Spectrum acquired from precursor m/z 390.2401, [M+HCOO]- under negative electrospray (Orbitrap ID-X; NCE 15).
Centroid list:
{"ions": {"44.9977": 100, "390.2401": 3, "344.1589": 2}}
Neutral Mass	345.2416
Precursor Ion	C21H32N3O4-
Formula	C20H31N3O2
Rdbe	7
Groups	secondary amine; urea; benzene ring; piperidine
Smiles	CC1(C)CC(NC(=O)NC2CCCOc3ccccc32)CC(C)(C)N1
